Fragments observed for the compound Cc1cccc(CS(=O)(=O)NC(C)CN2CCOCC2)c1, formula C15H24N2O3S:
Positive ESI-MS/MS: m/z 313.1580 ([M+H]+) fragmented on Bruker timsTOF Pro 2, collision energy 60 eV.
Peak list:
Peak m/z|Int. (%)|label
77.0391|34|C6H5+
79.0547|31|C6H7+
100.0769|3|C5H10NO+
103.0552|21|C8H7+
105.0708|100|C8H9+
